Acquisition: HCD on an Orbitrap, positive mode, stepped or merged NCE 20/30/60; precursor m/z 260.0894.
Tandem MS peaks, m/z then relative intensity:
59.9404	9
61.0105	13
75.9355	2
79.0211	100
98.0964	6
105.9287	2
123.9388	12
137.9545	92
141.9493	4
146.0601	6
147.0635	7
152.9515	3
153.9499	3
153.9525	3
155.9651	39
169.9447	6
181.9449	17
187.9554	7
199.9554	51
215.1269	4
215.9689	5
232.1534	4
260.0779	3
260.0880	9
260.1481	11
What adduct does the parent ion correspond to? [M+Na]+. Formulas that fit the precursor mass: C12H15NO4 (+0.3 ppm), C10H17F2NOS (+1.2 ppm), C7H16ClN5O2 (+3.9 ppm), C9H16FNO5 (-4.5 ppm); 5 CHNOPSFCl formulas within 5 ppm. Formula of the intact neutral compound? C12H15NO4. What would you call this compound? Ethopabate. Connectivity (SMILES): CCOc1cc(NC(C)=O)ccc1C(=O)OC.
